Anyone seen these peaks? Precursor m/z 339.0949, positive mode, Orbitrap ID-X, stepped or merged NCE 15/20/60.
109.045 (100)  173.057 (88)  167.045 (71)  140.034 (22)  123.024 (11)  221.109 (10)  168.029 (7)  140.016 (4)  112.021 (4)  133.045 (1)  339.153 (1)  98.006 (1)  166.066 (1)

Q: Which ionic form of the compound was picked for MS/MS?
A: [M+H]+
Q: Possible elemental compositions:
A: C22H14N2S (-0.4 ppm), C16H13F3N2O3 (-0.6 ppm), C8H16Cl2N10O (-2.8 ppm); 52 CHNOPSFCl formulas within 5 ppm
Q: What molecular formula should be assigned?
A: C16H13F3N2O3
Q: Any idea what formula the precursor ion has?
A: C16H14F3N2O3+
Q: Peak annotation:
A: 173.057 C9H8F3+, 167.045 C7H7N2O3+
Q: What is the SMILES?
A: O=C(O)c1ccc(C(=O)NC(CC(F)(F)F)c2ccccc2)nc1
